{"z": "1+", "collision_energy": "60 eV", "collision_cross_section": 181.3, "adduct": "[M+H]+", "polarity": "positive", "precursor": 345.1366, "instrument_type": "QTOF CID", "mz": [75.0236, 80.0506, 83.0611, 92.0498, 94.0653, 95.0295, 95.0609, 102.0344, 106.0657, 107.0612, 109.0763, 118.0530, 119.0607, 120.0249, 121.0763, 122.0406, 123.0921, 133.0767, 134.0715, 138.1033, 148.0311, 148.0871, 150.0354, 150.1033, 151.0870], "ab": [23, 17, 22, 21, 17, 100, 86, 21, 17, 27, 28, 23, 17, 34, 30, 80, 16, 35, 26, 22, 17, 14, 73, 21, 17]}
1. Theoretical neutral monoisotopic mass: 344.1285
2. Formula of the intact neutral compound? C17H17FN4O3
3. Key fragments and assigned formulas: 150.0354 C8H5FNO+, 122.0406 C7H5FN+, 121.0763 C7H9N2+, 120.0249 C7H3FN+, 95.0609 C5H7N2+
4. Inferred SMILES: Cn1nccc1C1OCCC1NC(=O)Cc1noc2ccc(F)cc12
5. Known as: 2-(5-fluoro-1,2-benzoxazol-3-yl)-N-[(2S,3S)-2-(1-methyl-1H-pyrazol-5-yl)oxolan-3-yl]acetamide
